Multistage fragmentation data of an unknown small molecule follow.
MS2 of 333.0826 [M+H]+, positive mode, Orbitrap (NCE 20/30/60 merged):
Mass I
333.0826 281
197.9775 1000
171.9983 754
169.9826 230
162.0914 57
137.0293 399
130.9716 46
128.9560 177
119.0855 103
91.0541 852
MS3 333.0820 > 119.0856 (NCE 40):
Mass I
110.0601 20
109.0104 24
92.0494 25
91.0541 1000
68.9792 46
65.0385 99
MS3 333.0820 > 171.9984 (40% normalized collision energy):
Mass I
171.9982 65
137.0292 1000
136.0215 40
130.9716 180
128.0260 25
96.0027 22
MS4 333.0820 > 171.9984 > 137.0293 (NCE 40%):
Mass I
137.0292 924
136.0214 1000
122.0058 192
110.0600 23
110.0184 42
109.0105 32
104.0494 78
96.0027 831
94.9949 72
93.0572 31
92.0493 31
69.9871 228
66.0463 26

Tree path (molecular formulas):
C17H18ClN2OS+ -(C8H7ClN2OS)-> C9H11+
C17H18ClN2OS+ -(C10H11NO)-> C7H7ClNS+ -(Cl)-> C7H7NS+
Question: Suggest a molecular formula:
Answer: C17H17ClN2OS
Question: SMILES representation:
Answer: s1c(Cl)cc2c1cc(C(=O)NCC(C)c1ccccc1)n2C
